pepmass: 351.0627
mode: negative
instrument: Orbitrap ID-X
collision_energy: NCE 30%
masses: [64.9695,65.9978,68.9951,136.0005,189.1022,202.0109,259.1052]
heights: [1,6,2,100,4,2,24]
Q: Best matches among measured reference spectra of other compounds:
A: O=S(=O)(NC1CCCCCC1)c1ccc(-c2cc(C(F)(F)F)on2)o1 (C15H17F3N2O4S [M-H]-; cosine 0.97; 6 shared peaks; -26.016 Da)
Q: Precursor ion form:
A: [M-H]-
Q: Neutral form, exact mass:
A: 352.0705
Q: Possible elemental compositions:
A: C10H14ClFN6O5 (+0.4 ppm), C16H12ClF3N4 (-0.8 ppm), C13H15F3N2O4S (-1.4 ppm), C10H13F5N2O6 (+1.7 ppm), C9H21ClN2O8S (-2.1 ppm); 66 CHNOPSFCl formulas within 5 ppm
Q: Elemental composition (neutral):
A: C13H15F3N2O4S
Q: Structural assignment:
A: CC(C)CCNS(=O)(=O)c1ccc(-c2cc(C(F)(F)F)on2)o1
Q: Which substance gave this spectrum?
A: N-(3-METHYLBUTYL)-5-[5-(TRIFLUOROMETHYL)-1,2-OXAZOL-3-YL]FURAN-2-SULFONAMIDE
